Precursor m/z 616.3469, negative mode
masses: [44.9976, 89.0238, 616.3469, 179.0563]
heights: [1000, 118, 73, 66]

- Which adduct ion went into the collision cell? [M+HCOO]-
- Monoisotopic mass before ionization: 571.3509
- Candidate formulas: C29H53N3O4S2 (+1.7 ppm), C33H49NO7 (-3.9 ppm), C34H51Cl2N3 (+4.7 ppm), C30H49F3N3O2P (-4.8 ppm); 82 CHNOPSFCl formulas within 5 ppm
- Molecular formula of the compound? C33H49NO7
- Which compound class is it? Benzenoids / Fluorenes
- In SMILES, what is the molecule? Cc1c(C(C)C2NCC(C)CC2O)ccc2c1CC1C2CC=C2CC(OC3OC(CO)C(O)C(O)C3O)CCC21C
- What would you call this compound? Veratrosine
- What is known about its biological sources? Veratrum dahuricum, Veratrum viride and 1 more
- Instrument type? Orbitrap ID-X
- Which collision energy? NCE 20
